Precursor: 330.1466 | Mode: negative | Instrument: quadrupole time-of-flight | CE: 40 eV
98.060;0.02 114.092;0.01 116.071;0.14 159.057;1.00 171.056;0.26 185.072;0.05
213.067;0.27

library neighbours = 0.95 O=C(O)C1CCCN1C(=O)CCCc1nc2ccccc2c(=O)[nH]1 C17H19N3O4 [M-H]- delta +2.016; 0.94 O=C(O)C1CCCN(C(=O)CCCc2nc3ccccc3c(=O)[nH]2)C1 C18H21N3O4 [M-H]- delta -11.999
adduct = [M-H]-
candidate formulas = C10H21N9O2S (0.0 ppm), C17H21N3O4 (+2.0 ppm), C9H25N5O6S (+4.0 ppm); 43 CHNOPSFCl formulas within 10 ppm
formula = C17H21N3O4
precursor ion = C17H20N3O4-
smiles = CC(CCC(=O)O)NC(=O)CCCc1nc2ccccc2c(=O)[nH]1
